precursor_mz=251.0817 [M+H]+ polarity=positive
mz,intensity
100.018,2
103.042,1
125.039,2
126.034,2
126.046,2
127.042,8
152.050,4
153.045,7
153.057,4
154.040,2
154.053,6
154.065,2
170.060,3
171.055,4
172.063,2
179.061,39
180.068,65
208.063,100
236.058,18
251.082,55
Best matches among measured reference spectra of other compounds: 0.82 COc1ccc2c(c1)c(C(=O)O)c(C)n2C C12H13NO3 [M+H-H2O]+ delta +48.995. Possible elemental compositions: C15H10N2O2 (+0.8 ppm), C9H15ClF4O (-1.3 ppm), C12H14ClF3 (+3.2 ppm), C10H11ClN6 (+4.2 ppm); 13 CHNOPSFCl formulas within 5 ppm. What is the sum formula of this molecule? C15H10N2O2. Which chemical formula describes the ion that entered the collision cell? C15H11N2O2+. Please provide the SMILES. c1(OC)ccc2c3ccnc4ccc(=O)n(c2c1)c43. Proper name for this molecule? 9-Methoxycanthin-6-one. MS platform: Orbitrap ID-X, MSn scans merged into one pseudo-MS2. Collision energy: stepped or merged NCE 20/40/60.
